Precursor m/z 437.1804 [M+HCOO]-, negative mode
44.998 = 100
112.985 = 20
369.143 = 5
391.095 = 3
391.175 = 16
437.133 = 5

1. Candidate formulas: C20H23F3N4O (-0.5 ppm), C19H34Cl2N2S (+0.6 ppm), C11H26F2N6O7 (-2.3 ppm), C15H21FN10O2 (-2.8 ppm); 45 CHNOPSFCl formulas within 5 ppm
2. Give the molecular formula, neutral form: C20H23F3N4O
3. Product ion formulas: 391.175 C20H22F3N4O-
4. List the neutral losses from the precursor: CH2O2 (formic acid from the adduct) to 391.175
5. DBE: 10
6. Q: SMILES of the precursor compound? O=C(c1ccc(C(F)(F)F)cc1N1CCCC1)N1CCC(c2cn[nH]c2)CC1
7. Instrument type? Orbitrap ID-X
8. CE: NCE 15
